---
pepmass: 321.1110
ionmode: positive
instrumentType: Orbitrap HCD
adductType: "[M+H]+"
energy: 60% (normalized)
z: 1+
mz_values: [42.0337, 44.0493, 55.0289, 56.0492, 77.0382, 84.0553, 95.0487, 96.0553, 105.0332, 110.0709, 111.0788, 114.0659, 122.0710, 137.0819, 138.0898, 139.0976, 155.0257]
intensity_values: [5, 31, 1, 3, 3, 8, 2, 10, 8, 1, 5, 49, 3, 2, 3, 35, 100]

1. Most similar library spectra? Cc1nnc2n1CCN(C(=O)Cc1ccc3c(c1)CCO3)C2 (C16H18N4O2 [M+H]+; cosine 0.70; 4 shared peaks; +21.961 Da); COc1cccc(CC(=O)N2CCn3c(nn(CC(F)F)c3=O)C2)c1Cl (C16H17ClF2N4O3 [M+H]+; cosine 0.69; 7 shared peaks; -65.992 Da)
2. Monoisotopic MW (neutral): 320.1040
3. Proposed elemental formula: C15H17ClN4O2
4. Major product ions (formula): 155.0257 C8H8ClO+, 139.0976 C6H11N4+, 111.0788 C5H9N3+, 105.0332 C7H5O+, 96.0553 C4H6N3+, 84.0553 C3H6N3+, 44.0493 C2H6N+, 42.0337 C2H4N+
5. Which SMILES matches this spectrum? COc1ccc(CC(=O)N2CCn3c(C)nnc3C2)cc1Cl
6. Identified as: 2-(3-CHLORO-4-METHOXYPHENYL)-1-{3-METHYL-5H,6H,7H,8H-[1,2,4]TRIAZOLO[4,3-A]PYRAZIN-7-YL}ETHAN-1-ONE
